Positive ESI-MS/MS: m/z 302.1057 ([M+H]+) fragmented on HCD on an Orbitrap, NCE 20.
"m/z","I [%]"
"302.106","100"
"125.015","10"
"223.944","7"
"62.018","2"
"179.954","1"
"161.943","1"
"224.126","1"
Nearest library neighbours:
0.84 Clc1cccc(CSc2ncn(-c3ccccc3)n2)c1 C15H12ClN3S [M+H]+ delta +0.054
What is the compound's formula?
C16H16ClN3O
Interpret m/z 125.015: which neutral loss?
C9H11N3O
Diagnostic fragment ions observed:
125.015 = chlorobenzyl
Count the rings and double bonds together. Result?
10
Putative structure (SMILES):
C1CCCc2cc(C(=O)NCc3ccccc3Cl)nnc21
